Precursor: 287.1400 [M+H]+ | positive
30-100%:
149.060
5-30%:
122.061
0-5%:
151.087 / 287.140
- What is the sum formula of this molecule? C16H18N2O3
- Tentative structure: Cc1cc(C)c(C(=O)NCc2ccc3c(c2)OCCO3)[nH]1
- Instrument: Bruker timsTOF Pro 2
- CE: 20 eV
